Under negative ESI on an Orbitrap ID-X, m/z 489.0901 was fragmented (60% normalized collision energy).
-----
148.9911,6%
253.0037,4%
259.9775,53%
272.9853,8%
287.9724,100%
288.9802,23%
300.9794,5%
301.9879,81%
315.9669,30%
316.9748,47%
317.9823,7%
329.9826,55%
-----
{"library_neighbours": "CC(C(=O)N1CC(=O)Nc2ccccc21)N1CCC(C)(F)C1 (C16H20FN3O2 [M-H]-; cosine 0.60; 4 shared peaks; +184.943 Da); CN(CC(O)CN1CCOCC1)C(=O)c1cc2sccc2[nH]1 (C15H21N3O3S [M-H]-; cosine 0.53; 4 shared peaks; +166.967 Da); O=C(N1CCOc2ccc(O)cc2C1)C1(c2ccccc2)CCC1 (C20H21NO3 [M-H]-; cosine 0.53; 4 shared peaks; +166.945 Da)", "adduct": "[M-H]-", "formula": "C23H21Cl2FN4O3", "fragments": "301.9879 C14H6Cl2N3O-", "class": "Benzodiazines", "name": "Poziotinib", "smiles": "c1cc(Cl)c(Cl)c(F)c1Nc1ncnc2cc(OC)c(OC3CCN(C(=O)C=C)CC3)cc12"}
